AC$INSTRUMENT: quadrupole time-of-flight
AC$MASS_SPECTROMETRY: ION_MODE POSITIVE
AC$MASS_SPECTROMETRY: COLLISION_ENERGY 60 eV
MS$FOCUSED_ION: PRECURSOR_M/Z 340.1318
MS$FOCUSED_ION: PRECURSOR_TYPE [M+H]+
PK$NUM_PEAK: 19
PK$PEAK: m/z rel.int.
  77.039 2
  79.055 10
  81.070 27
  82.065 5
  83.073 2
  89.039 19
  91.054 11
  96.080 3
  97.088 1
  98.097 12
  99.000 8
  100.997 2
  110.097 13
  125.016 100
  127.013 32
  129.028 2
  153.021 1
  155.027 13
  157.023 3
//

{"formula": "C17H22ClNO4", "smiles": "O(C)C(=O)C1(NC(=O)COc2ccc(Cl)cc2C)CCCCC1"}
